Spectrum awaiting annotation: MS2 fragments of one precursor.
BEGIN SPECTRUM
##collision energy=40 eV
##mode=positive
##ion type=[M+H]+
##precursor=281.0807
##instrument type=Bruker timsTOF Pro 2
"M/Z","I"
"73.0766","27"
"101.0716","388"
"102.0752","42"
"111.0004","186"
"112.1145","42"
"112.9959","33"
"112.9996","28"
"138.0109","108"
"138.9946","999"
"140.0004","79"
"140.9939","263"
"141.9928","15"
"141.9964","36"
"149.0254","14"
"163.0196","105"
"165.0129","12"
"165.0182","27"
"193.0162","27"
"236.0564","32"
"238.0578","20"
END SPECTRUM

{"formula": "C12H13ClN4O2", "smiles": "C(c1noc(-c2ccc(Cl)cc2)n1)N(C)CC(N)=O"}
